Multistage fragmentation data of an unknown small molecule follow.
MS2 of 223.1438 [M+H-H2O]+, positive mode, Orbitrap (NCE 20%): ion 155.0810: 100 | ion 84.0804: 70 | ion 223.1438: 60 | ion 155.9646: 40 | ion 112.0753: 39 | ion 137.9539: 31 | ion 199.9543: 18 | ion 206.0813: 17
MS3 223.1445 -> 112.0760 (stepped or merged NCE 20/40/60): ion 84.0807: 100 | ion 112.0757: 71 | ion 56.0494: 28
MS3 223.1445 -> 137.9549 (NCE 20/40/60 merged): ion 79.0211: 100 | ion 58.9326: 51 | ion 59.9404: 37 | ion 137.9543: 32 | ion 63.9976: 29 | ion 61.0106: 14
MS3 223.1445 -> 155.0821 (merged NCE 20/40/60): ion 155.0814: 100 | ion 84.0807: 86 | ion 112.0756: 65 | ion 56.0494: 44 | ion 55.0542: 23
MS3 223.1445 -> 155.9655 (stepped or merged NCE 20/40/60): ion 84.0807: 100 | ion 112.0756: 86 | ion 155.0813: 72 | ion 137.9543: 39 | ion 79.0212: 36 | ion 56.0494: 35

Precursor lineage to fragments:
C12H19N2O2+ -(C6H9NO)-> C6H10NO+
C12H19N2O2+ -(C5H8)-> C7H11N2O2+
Formula	C12H20N2O3
Smiles	O=C(O)C1CCCN(C(=O)NC2CCCC2)C1
Name	1-(cyclopentylcarbamoyl)piperidine-3-carboxylic acid
